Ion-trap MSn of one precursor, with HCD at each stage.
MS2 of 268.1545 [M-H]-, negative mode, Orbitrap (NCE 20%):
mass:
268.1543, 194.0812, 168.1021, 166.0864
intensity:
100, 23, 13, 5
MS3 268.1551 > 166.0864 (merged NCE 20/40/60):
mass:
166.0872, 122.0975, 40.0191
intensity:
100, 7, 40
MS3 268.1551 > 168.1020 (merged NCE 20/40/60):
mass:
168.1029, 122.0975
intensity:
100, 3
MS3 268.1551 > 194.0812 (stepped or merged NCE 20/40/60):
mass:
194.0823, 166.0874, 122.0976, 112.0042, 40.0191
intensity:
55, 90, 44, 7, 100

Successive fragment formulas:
C14H22NO4- -(C5H10O2)-> C9H12NO2-
C14H22NO4- -(C5H8O2)-> C9H14NO2-
C14H22NO4- -(C4H10O)-> C10H12NO3-
Formula	C14H23NO4
Smiles	CC(C)(C)OC(=O)N1CC2(CCCC2)CC1C(=O)O
Name	(S)-2-(tert-Butoxycarbonyl)-2-azaspiro[4.4]nonane-3-carboxylic acid
